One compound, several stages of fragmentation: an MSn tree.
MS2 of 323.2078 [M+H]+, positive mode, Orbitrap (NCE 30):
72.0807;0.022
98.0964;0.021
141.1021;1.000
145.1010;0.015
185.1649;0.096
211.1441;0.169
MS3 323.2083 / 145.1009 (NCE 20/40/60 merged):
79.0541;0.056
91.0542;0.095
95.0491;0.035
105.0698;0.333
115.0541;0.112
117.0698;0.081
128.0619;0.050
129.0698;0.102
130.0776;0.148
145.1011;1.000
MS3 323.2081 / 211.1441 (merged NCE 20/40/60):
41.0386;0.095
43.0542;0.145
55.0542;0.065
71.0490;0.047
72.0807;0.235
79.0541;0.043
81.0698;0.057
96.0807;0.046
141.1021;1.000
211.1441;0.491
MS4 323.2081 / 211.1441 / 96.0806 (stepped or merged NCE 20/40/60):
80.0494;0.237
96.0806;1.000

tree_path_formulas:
C16H27N4O3+, minus C5H8N2O gives C11H19N2O2+, minus C5H9NO2 gives C6H10N+
{"formula": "C16H26N4O3", "smiles": "Cc1noc(C)c1NC(=O)N1CCCC(CNC(=O)C(C)C)C1"}
